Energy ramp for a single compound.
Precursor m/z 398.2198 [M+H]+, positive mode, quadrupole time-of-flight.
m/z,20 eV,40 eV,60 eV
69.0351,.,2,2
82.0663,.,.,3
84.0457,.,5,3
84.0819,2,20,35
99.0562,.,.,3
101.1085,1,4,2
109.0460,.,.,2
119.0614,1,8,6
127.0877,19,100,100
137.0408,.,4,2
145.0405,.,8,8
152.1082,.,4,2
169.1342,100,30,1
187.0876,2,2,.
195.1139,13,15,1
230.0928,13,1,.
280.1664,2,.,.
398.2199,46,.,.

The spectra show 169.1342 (C9H17N2O+) as the strongest signal at low energy, with 127.0877 (C6H11N2O+) taking its place at high energy.
Q: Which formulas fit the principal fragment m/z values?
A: 230.0928 C12H12N3O2+; 195.1139 C10H15N2O2+; 169.1342 C9H17N2O+; 127.0877 C6H11N2O+; 84.0819 C5H10N+
Q: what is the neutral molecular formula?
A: C21H27N5O3
Q: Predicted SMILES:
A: n1c(-c2ccccc2)noc1C(C)CNC(=O)N1CCC(NC(=O)C2CC2)CC1
